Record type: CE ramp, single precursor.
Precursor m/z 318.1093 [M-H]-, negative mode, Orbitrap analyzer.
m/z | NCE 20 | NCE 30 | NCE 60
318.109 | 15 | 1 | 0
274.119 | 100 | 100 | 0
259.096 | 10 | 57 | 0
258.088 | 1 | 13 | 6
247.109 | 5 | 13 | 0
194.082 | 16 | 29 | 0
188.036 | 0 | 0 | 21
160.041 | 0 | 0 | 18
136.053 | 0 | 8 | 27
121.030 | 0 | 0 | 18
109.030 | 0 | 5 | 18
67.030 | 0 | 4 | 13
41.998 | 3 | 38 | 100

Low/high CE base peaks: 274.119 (C14H16N3O3-) / 41.998 (CNO-).
- Identify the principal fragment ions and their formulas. 274.119 C14H16N3O3-, 258.088 C13H12N3O3-, 194.082 C10H12NO3-, 160.041 C9H6NO2-, 136.053 C8H8O2-, 67.030 C3H3N2-, 41.998 CNO-
- Which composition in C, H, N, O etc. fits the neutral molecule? C15H17N3O5
- Enter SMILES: COc1cc(C(=O)Nc2cnn(CC(=O)O)c2)cc(OC)c1C
